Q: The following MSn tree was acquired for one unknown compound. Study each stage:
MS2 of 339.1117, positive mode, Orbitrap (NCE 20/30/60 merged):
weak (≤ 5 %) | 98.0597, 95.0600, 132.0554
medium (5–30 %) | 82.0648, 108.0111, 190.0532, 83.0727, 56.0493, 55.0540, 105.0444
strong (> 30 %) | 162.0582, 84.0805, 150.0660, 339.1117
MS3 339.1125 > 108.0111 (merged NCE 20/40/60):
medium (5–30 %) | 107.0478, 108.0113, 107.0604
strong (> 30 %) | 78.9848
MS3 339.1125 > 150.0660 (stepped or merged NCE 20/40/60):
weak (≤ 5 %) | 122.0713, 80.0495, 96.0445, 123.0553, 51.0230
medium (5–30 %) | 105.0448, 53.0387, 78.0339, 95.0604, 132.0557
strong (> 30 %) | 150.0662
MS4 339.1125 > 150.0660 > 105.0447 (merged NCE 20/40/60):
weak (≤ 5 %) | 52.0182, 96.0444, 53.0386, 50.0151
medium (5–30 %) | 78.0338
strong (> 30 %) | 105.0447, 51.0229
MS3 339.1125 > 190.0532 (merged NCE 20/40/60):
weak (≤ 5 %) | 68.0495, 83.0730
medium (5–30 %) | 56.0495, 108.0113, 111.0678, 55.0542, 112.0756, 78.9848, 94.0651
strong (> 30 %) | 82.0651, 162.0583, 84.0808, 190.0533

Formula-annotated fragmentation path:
C14H19N4O4S+ -(C12H13N3O2)-> C2H6NO2S+
C14H19N4O4S+ -(C7H11NO3S)-> C7H8N3O+ -(CH3NO)-> C6H5N2+
1. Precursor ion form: [M+H]+
2. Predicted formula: C14H18N4O4S
3. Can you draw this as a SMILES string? Cc1ccc(-c2noc(C3CCN(S(C)(=O)=O)CC3)n2)c(=O)[nH]1
